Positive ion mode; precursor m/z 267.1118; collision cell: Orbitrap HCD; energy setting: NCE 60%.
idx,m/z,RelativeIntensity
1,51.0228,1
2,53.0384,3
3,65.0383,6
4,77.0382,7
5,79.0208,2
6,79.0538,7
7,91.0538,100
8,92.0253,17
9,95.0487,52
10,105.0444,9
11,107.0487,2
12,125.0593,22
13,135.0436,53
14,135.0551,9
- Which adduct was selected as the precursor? [M+H]+
- Major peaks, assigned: 135.0551 C7H7N2O+, 95.0487 C6H7O+, 92.0253 C6H4O+, 91.0538 C7H7+, 77.0382 C6H5+
- The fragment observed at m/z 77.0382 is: C6H5+
- Are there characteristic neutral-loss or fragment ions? 91.0538 = benzyl/tropylium; 77.0382 = phenyl
- Molecular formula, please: C16H14N2O2
- What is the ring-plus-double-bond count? 11
- Present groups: methoxy; benzene ring
- What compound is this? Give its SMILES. COc1ccc(-c2nc(Cc3ccccc3)no2)cc1
